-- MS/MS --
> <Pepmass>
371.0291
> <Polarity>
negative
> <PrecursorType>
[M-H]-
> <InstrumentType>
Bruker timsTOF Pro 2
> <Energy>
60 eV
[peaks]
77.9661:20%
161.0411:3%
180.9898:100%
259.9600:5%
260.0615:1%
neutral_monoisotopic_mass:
372.0369
Possible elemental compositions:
C9H18ClN6O2PS2 (+1.3 ppm), C15H17ClN2O3S2 (-1.4 ppm), C10H15Cl2FN6O2S (+6.8 ppm); 200 CHNOPSFCl formulas within 10 ppm
Deduce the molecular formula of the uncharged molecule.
C15H17ClN2O3S2
Degrees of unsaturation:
8
Resolved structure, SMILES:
Cc1sc2ccc(Cl)cc2c1S(=O)(=O)NC1CCCCNC1=O
